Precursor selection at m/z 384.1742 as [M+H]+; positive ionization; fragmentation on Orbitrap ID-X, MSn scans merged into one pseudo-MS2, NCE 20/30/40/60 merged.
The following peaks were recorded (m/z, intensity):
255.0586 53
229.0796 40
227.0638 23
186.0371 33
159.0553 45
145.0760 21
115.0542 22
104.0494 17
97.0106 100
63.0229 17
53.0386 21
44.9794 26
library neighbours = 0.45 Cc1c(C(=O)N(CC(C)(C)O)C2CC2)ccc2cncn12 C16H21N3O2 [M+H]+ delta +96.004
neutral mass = 383.1667
formula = C21H25N3O2S
fragments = 255.0586 C14H11N2OS+; 159.0553 C9H7N2O+; 97.0106 C5H5S+
smiles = Cc1nc2cc(C(=O)NC(C)C3CCCCO3)ccc2n1Cc1ccsc1
